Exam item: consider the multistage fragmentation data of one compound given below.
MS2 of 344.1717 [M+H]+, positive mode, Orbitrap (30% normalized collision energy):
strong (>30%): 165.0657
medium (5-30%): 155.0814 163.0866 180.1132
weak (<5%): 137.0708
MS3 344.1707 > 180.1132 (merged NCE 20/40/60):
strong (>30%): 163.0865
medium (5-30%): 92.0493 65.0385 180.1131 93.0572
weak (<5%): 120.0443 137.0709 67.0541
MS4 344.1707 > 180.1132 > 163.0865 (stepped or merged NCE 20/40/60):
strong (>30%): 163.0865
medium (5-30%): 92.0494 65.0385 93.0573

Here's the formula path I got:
C17H22N5O3+ -(C8H8N2O2)-> C9H14N3O+ -(H3N)-> C9H11N2O+
Provide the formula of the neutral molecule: C17H21N5O3
Which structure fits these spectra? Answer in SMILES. Cc1ncn(CC(=O)NCCn2nc(C3CC3)ccc2=O)c(=O)c1C
